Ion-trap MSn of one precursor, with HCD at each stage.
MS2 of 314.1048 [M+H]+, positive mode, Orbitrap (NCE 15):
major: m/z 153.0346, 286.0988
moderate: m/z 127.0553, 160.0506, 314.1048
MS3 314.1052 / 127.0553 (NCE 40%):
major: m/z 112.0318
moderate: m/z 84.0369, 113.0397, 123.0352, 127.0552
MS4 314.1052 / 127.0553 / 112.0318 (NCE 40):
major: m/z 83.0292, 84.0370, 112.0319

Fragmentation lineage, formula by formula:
C15H13FN5O2+, minus C8H5N5O gives C7H8FO+, minus CH3 gives C6H5FO+
Question: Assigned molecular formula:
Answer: C15H12FN5O2
Question: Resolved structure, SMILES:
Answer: COc1ccc(C(=O)Nc2cccc(-c3nn[nH]n3)c2)c(F)c1
